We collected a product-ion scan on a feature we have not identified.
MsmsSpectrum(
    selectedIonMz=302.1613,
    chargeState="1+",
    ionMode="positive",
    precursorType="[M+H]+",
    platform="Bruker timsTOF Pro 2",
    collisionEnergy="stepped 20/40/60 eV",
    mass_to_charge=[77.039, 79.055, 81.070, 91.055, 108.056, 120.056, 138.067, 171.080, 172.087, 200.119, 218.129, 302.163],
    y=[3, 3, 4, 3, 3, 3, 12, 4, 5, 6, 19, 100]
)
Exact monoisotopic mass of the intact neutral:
301.1539
Ion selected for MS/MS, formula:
C15H20N5O2+
Which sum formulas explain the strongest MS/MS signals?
218.129 C12H16N3O+; 200.119 C12H14N3+; 138.067 C6H8N3O+
How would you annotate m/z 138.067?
C6H8N3O+
Neutral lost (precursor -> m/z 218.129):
C3H4N2O
Which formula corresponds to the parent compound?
C15H19N5O2
Rings/DBs:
9
Moieties:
alcohol, aniline nitrogen, pyrrolidine, pyrimidine
Elucidated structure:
Cc1noc(C23CCCC2CN(c2nccc(CO)n2)C3)n1
